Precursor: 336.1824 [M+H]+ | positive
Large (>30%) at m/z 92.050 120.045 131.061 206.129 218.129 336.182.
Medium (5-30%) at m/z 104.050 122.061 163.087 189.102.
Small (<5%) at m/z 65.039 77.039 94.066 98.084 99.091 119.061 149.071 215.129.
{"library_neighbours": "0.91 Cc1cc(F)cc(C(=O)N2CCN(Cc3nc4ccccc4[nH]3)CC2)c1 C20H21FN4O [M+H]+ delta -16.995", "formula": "C19H21N5O", "fragments": "218.129 C12H16N3O+; 206.129 C11H16N3O+; 189.102 C11H13N2O+; 163.087 C9H11N2O+; 131.061 C8H7N2+; 122.061 C7H8NO+; 120.045 C7H6NO+; 92.050 C6H6N+", "groups": "amide, tertiary amine, benzene ring, pyridine, piperazine, imidazole", "smiles": "Cc1cncc(C(=O)N2CCN(Cc3nc4ccccc4[nH]3)CC2)c1", "name": "2-{[4-(5-methylpyridine-3-carbonyl)piperazin-1-yl]methyl}-1H-1,3-benzodiazole", "instrument": "Bruker timsTOF Pro 2", "collision_energy": "20/40/60 eV combined", "ccs": "182.7"}
